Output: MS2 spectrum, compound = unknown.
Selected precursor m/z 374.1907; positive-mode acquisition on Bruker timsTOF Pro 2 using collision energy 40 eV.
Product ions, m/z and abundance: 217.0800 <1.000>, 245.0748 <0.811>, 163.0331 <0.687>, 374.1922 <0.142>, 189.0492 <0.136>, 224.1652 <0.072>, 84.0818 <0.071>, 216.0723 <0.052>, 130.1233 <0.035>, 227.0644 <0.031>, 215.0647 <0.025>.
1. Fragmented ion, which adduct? [M+H]+
2. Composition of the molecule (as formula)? C20H27N3O2S
3. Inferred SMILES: CCOC1CCN(C(=O)C2CCN(c3nc4ccccc4s3)CC2)CC1
4. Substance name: 2-[4-(4-ethoxypiperidine-1-carbonyl)piperidin-1-yl]-1,3-benzothiazole
